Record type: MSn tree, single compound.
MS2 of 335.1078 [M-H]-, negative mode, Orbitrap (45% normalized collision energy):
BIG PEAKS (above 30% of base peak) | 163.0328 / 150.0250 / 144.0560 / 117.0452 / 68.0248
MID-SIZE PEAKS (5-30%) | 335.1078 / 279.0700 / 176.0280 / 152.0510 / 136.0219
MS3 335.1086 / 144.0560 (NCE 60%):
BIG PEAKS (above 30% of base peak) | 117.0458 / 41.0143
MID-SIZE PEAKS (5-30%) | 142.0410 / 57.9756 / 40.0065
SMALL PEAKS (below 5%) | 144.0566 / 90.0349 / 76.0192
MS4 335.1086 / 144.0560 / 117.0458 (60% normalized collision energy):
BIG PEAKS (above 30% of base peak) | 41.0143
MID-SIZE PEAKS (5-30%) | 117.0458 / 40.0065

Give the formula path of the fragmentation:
C17H15N6S-, minus C9H9N3S gives C8H6N3-, minus CHN gives C7H5N2-
{"formula": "C17H16N6S", "smiles": "CCc1cc2c(NCc3ccc(-n4cncn4)cc3)ncnc2s1"}
